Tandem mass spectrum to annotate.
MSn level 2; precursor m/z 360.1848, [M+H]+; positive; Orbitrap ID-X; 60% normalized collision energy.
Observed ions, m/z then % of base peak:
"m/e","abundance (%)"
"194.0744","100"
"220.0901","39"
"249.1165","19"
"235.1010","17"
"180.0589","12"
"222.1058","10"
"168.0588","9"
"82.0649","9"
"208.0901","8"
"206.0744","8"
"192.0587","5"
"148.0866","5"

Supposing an [M+H]+ ion, M works out to 360.1848 - 1.0073 = 359.1775 Da.
How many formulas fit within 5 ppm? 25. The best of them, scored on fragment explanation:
C17H27ClFN3O2 -0.2 ppm, 100%
C18H25N5OS -1.3 ppm, 100%
C15H23F2N5O3 +1.7 ppm, 100%
Peak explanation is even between C18H25N5OS and C15H23F2N5O3. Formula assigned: C18H25N5OS (-1.3 ppm, RDBE 9).
Main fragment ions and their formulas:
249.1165 C12H17N4S+, loss of C6H9NO
235.1010 C11H15N4S+, loss of C7H11NO
220.0901 C11H14N3S+, loss of C7H12N2O
194.0744 C9H12N3S+, loss of C9H14N2O
180.0589 C8H10N3S+, loss of C10H16N2O
Confirmed: CSc1nc(C2CCC2)cc(N2CCN(Cc3cc(C)on3)CC2)n1 (C18H25N5OS).
